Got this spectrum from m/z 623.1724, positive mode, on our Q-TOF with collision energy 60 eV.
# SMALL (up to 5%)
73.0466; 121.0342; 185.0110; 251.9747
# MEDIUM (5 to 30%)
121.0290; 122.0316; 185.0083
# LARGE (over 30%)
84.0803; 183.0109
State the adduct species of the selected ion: [2M+H]+. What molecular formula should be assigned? C14H17NO5S. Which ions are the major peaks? 183.0109 C8H7O3S+, 121.0290 C7H5O2+, 84.0803 C5H10N+. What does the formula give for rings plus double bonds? 7. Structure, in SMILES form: CC(C(=O)O)N(C(=O)c1ccc(S(C)(=O)=O)cc1)C1CC1.
